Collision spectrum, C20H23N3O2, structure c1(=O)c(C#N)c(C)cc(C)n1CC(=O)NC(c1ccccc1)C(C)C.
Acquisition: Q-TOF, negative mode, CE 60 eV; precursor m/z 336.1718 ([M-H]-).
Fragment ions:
103.0426/194 <C7H5N->
104.0510/298 <C7H6N->
117.0456/34 <C7H5N2->
118.0528/63 <C7H6N2->
119.0378/151 <C7H5NO->
132.0457/234 <C8H6NO->
133.0535/60 <C8H7NO->
145.0410/152 <C8H5N2O->
146.0491/999 <C8H6N2O->
147.0564/475 <C8H7N2O->
159.0564/121 <C9H7N2O->
161.0724/215 <C9H9N2O->
CCS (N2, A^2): 182.0
